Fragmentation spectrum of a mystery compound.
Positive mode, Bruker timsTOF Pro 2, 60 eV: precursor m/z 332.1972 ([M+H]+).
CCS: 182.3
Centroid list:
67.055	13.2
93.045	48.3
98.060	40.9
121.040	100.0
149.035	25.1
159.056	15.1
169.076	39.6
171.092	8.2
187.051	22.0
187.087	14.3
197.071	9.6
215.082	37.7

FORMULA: C18H25N3O3
SMILES: CCOC(=O)c1cccnc1NC1CCC(C(=O)N2CCCC2)C1
NAME: ethyl 2-{[(1S,3R)-3-(pyrrolidine-1-carbonyl)cyclopentyl]amino}pyridine-3-carboxylate
